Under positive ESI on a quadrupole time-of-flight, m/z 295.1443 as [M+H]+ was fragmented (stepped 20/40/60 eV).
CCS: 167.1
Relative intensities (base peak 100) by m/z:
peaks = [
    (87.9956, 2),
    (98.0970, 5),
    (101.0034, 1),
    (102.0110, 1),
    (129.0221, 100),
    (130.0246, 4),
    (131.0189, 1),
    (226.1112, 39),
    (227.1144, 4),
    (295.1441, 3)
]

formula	C13H19ClN6
fragments	226.1112 C11H17ClN3+, 129.0221 C5H6ClN2+, 98.0970 C6H12N+
smiles	Cn1ncc(Cl)c1CN1CCC(Cn2cncn2)CC1
